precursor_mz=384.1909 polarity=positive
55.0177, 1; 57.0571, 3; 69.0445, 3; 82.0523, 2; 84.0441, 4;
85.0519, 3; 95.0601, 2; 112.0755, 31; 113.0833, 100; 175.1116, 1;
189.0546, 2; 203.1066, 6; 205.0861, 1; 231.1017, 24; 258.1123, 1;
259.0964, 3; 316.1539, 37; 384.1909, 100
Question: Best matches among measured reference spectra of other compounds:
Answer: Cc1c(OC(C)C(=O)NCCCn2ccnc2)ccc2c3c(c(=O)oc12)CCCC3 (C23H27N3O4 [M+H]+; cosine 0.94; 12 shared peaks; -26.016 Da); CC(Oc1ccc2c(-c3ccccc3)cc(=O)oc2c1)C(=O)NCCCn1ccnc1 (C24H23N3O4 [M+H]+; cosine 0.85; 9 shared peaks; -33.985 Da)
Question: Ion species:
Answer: [M+H]+
Question: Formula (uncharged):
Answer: C21H25N3O4
Question: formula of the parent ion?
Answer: C21H26N3O4+
Question: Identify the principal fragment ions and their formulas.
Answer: 316.1539 C18H22NO4+, 231.1017 C14H15O3+, 203.1066 C13H15O2+, 113.0833 C6H11NO+, 112.0755 C6H10NO+
Question: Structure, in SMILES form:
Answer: CCCc1cc(=O)oc2cc(OC(C)C(=O)NCCCn3ccnc3)ccc12
Question: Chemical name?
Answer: N-[3-(1H-imidazol-1-yl)propyl]-2-[(2-oxo-4-propyl-2H-chromen-7-yl)oxy]propanamide
Question: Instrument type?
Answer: Orbitrap ID-X
Question: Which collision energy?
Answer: stepped or merged NCE 20/45/60
